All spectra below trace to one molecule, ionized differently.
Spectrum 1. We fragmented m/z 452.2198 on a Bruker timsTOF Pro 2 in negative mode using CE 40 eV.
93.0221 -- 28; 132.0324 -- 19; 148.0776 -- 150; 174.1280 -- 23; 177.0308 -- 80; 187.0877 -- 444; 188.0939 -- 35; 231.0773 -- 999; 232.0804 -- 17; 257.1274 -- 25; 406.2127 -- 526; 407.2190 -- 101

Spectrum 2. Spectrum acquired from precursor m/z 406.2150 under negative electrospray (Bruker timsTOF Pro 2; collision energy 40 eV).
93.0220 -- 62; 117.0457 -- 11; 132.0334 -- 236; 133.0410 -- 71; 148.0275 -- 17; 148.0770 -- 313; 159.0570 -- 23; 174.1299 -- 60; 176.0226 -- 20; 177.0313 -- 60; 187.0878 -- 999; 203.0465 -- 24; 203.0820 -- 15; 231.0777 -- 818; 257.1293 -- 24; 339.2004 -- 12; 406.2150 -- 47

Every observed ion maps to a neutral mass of 407.2216 from 452.2198 as [M+HCOO]-, 407.2223 from 406.2150 as [M-H]-.
Molecular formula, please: C24H29N3O3. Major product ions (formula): from the [M+HCOO]- precursor, 406.2127 C24H28N3O3-; 231.0773 C12H11N2O3-; 187.0877 C11H11N2O-; 177.0308 C8H5N2O3-; 148.0776 C9H10NO-. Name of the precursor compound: N-[2-(4-benzylpiperidin-1-yl)-2-oxoethyl]-2-cyclobutoxypyridine-4-carboxamide. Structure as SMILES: C(c1ccccc1)C1CCN(C(=O)CNC(=O)c2ccnc(OC3CCC3)c2)CC1.
